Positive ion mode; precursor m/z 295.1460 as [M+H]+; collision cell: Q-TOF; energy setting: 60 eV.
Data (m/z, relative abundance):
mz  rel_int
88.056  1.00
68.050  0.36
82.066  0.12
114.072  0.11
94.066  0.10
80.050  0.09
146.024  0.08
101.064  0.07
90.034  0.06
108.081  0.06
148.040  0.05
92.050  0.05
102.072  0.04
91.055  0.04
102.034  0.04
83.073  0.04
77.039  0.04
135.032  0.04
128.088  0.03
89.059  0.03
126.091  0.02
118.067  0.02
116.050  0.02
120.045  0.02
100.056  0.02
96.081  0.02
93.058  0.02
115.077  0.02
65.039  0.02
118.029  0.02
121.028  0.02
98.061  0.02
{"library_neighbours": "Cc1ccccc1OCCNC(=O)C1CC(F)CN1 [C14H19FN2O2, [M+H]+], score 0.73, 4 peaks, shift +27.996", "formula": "C15H19FN2O3", "fragments": "114.072 C6H9FN+, 94.066 C6H8N+, 88.056 C4H7FN+, 82.066 C5H8N+, 68.050 C4H6N+", "groups": "alcohol; methoxy; tertiary amine; nitrile; benzene ring; pyrrolidine", "smiles": "COc1cc(C#N)ccc1OCCN1CC(F)CC1CO", "name": "4-{2-[(2S,4S)-4-fluoro-2-(hydroxymethyl)pyrrolidin-1-yl]ethoxy}-3-methoxybenzonitrile"}
